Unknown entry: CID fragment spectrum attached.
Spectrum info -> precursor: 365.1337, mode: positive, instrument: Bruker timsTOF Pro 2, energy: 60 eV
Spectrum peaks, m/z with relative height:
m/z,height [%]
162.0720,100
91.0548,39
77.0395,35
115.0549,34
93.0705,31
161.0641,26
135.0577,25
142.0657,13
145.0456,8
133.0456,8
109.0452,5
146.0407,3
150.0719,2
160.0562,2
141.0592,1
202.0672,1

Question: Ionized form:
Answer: [M+H]+
Question: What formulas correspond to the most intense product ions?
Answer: 162.0720 C10H9FN+, 161.0641 C7H13O2S+, 146.0407 C9H5FN+, 145.0456 C10H6F+, 142.0657 C10H8N+, 133.0456 C9H6F+, 109.0452 C7H6F+
Question: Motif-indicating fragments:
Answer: 109.0452 = fluorobenzyl
Question: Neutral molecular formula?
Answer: C18H21FN2O3S
Question: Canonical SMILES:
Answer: O=C(NCCc1c[nH]c2cc(F)ccc12)C1CC12CCS(=O)(=O)CC2
Question: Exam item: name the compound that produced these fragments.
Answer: N-[2-(6-fluoro-1H-indol-3-yl)ethyl]-6,6-dioxo-6lambda6-thiaspiro[2.5]octane-1-carboxamide
